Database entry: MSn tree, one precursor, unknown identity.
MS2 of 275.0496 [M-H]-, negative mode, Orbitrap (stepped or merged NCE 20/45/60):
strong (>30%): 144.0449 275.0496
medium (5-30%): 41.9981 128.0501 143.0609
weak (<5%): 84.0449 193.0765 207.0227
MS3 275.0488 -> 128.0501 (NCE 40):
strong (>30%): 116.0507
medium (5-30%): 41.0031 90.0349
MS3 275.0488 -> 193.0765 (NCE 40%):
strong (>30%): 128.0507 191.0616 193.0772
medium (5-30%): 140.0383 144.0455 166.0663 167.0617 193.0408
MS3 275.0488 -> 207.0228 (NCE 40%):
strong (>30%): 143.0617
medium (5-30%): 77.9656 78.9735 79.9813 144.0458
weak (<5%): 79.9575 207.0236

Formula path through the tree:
C13H11N2O3S- -(C4H5NO3S)-> C9H6N-
C13H11N2O3S- -(C4H4O)-> C9H7N2O2S-
FORMULA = C13H12N2O3S
SMILES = O=C(NS(=O)(=O)c1cccc2ncccc12)C1CC1
